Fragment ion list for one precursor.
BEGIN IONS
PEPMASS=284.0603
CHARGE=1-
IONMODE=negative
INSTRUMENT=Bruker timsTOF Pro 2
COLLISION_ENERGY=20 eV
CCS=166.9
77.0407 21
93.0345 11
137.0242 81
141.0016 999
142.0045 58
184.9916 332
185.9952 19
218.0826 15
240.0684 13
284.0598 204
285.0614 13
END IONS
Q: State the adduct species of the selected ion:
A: [M-H]-
Q: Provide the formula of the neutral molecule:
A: C12H15NO5S
Q: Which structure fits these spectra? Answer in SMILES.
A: c1cc(C(=O)O)ccc1S(=O)(=O)N1CC(O)(CC)C1
